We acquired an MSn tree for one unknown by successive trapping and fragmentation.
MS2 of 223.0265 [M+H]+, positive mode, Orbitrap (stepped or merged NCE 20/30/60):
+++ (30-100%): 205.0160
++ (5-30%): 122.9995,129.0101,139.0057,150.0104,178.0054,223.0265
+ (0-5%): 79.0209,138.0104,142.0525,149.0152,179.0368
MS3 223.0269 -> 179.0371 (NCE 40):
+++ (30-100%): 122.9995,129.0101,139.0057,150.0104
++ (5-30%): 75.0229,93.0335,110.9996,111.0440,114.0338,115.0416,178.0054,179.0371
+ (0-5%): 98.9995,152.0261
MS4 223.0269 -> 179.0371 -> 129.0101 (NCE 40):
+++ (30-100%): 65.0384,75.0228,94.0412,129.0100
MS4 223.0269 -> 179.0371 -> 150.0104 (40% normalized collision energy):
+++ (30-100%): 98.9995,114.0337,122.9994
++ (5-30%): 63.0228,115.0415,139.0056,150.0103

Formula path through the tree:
C10H8ClN2O2+ -(CO2)-> C9H8ClN2+ -(CH3N)-> C8H5ClN+
MolecularFormula: C10H7ClN2O2. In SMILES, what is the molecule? O=C(O)c1cn[nH]c1-c1cccc(Cl)c1.
